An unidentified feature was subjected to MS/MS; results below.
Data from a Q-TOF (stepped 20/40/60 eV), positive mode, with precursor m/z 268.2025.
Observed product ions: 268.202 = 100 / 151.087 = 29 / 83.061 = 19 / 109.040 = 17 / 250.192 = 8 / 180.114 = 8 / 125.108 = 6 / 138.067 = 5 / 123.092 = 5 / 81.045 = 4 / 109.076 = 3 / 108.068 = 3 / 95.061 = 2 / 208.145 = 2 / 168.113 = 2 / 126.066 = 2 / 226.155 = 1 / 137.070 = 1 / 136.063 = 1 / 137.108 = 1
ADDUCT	[M+H]+
FORMULA	C14H25N3O2
SMILES	O=C(NCC(O)C(C)CC)c1cc(C(C)C)nn1C
